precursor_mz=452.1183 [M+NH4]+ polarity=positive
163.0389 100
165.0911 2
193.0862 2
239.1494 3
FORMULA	C20H18O11
FRAGMENTS	163.0389 C9H7O3+
NAME	Fukinolic acid
SMILES	O=C(C=Cc1ccc(O)c(O)c1)OC(C(=O)O)C(O)(Cc1ccc(O)c(O)c1)C(=O)O
MAIN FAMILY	Ranunculaceae
INSTRUMENT	Orbitrap ID-X
COLLISION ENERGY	NCE 20
